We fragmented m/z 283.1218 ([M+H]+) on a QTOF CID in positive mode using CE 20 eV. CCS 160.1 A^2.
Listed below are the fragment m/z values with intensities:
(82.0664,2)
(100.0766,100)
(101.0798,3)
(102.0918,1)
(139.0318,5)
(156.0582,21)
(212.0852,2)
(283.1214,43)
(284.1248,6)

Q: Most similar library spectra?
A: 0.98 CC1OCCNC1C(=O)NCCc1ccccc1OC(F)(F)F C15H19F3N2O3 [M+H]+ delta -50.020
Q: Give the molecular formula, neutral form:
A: C14H19ClN2O2
Q: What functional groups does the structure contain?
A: amide; secondary amine; benzene ring; morpholine; aryl chloride
Q: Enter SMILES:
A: CC1OCCNC1C(=O)NCCc1ccccc1Cl
